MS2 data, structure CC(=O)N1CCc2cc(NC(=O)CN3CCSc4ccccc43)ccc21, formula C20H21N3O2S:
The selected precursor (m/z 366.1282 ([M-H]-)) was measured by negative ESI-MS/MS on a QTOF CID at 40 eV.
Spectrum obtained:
175.0879:100[C10H11N2O-] 134.0073:44[C7H4NS-] 136.0231:39[C7H6NS-] 164.0540:18[C9H10NS-] 132.0694:11[C8H8N2-] 123.0154:11[C6H5NS-] 138.0381:5[C7H8NS-] 190.0334:5[C10H8NOS-]
Collision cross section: 197.3
